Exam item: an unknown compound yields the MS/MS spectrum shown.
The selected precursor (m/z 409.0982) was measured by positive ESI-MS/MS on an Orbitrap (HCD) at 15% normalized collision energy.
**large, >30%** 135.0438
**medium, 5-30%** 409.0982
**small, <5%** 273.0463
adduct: [M+H]+
neutral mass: 408.0911
precursor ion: C19H22ClN2O4S+
fragments: 135.0438 C8H7O2+
diagnostic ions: 135.0438 = methylenedioxybenzyl or methoxybenzoyl
formula: C19H21ClN2O4S
rdbe: 10
groups: tertiary amine; sulfonamide; benzene ring; piperazine; aryl chloride
smiles: O=S(=O)(Cc1ccccc1Cl)N1CCN(Cc2ccc3c(c2)OCO3)CC1
name: 1-(1,3-benzodioxol-5-ylmethyl)-4-[(2-chlorobenzyl)sulfonyl]piperazine
